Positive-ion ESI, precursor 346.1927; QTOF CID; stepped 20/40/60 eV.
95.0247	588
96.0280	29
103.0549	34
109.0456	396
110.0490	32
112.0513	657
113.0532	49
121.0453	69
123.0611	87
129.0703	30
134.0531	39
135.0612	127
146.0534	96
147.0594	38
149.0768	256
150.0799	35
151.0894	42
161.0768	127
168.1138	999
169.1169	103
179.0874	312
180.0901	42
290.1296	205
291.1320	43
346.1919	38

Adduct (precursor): [M+H]+
What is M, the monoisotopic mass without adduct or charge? 345.1853
State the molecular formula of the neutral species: C19H24FN3O2
Which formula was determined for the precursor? C19H25FN3O2+
Structure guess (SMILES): c1(C(=O)NC2(c3cccc(F)c3)CCOCC2)cnn(C(C)(C)C)c1
